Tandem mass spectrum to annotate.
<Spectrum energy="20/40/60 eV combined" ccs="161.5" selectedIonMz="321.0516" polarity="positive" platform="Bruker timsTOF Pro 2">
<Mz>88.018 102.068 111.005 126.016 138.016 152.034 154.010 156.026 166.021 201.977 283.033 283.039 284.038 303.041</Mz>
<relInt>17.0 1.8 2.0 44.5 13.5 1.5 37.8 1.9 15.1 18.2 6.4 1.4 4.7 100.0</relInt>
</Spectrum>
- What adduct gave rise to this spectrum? [M+H]+
- Neutral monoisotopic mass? 320.0442
- Formula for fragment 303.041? C12H10F3N2O2S+
- Candidate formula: C12H11F3N2O3S
- List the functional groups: alcohol, nitrile, sulfonamide, benzene ring, pyrrolidine, aryl fluoride
- Assigned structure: N#Cc1cc(F)c(S(=O)(=O)N2CC(F)CC2CO)c(F)c1
